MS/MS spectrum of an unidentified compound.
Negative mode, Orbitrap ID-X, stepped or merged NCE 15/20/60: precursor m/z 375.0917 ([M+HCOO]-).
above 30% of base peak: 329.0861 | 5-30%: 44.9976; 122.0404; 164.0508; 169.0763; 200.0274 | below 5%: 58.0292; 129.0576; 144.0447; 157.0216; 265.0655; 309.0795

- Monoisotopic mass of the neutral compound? 330.0935
- Best-matching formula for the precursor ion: C19H17ClFN2O3-
- Can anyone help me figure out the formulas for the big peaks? 329.0861 C18H15ClFN2O-, 309.0795 C18H14ClN2O-, 169.0763 C11H9N2-
- What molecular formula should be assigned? C18H16ClFN2O
- Structure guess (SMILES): O=C(CCc1ccc2[nH]ccc2c1)NCc1ccc(F)c(Cl)c1
- Compound: N-[(3-CHLORO-4-FLUOROPHENYL)METHYL]-3-(1H-INDOL-5-YL)PROPANAMIDE
